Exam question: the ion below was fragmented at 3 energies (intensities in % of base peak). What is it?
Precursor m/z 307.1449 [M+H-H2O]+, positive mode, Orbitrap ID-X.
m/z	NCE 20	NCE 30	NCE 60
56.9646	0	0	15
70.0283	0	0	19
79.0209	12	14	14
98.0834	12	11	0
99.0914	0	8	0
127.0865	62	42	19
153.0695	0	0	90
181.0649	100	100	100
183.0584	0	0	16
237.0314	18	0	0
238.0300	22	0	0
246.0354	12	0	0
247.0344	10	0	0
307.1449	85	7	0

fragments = 181.0649 C13H9O+; 153.0695 C12H9+; 127.0865 C6H11N2O+; 70.0283 C3H4NO+
formula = C19H20N2O3
smiles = CN1CCN(C(=O)c2ccccc2-c2ccccc2C(=O)O)CC1
